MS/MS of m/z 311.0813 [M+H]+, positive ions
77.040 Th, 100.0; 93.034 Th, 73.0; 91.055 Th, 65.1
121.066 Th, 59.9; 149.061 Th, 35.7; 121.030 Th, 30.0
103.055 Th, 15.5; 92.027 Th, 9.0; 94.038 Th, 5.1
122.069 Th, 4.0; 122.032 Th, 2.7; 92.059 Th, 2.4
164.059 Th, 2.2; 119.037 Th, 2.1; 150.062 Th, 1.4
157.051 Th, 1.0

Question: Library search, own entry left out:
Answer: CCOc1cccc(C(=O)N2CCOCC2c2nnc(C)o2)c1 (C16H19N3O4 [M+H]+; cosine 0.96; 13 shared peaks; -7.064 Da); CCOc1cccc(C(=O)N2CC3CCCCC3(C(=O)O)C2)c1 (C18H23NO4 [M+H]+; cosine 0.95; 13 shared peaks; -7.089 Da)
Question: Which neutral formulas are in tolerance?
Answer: C12H14N4O4S (+1.4 ppm), C8H18F3N2O3PS (+4.0 ppm), C12H14F4N2OS (-7.3 ppm), C9H18N4O4S2 (-9.4 ppm); 67 CHNOPSFCl formulas within 10 ppm
Question: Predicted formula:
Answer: C12H14N4O4S
Question: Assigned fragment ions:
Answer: 149.061 C9H9O2+; 121.066 C8H9O+; 121.030 C7H5O2+; 103.055 C8H7+; 93.034 C6H5O+; 91.055 C7H7+; 77.040 C6H5+
Question: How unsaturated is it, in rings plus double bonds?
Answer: 8
Question: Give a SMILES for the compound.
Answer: CCOc1cccc(C(=O)Nc2nnc(S(C)(=O)=O)[nH]2)c1
Question: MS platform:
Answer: Bruker timsTOF Pro 2
Question: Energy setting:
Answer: 60 eV
Question: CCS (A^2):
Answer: 176.7
